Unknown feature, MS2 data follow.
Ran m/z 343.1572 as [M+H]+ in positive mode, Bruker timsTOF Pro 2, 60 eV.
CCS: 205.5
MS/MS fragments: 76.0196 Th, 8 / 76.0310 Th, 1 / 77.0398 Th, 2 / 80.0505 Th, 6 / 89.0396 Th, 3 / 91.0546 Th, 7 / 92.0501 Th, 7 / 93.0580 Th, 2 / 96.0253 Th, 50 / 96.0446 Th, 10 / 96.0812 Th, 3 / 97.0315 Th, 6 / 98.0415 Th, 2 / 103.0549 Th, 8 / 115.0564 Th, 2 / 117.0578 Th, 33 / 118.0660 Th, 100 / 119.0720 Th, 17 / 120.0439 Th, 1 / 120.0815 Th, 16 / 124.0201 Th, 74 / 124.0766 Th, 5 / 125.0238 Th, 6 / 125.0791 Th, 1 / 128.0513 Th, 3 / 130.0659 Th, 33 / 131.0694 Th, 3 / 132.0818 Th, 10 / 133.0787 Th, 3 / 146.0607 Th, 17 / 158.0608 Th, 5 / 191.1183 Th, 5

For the [M+H]+ case the neutral comes to 343.1572 - 1.0073 = 342.1499 Da.
Of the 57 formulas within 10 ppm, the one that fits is C18H19FN4O2 (+2.1 ppm, RDBE 11).
Product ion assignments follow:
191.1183 C11H15N2O+, loss of C7H5FN2O
124.0201 C6H3FNO+, loss of C12H17N3O
96.0446 C5H6NO+, loss of C13H14FN3O
96.0253 C5H3FN+, loss of C13H17N3O2
Matched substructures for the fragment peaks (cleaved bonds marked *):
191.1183 *C1CC(=O)N(CC)C1c1cccnc1
124.0201 *C(=O)c1ccncc1F
96.0253 *c1ccncc1F
All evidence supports C18H19FN4O2 with the connectivity CCN1C(=O)CC(CNC(=O)c2ccncc2F)C1c1cccnc1.
